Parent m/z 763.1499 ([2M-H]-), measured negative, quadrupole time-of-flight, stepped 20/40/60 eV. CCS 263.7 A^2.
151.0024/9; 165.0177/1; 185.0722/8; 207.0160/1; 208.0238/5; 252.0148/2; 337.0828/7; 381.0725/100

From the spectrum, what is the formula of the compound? C20H15FN2O3S
Functional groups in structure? carboxylic acid, amide, benzene ring, indole, thiophene, aryl fluoride
Connectivity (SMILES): Fc1ccc2sc(C(=O)NC(Cc3c[nH]c4ccccc34)C(=O)O)cc2c1
Title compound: (2S)-2-[(5-fluoro-1-benzothiophen-2-yl)formamido]-3-(1H-indol-3-yl)propanoic acid
